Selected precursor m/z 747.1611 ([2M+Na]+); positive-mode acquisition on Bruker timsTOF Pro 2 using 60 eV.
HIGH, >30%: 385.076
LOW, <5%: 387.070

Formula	C18H19ClN2O2S
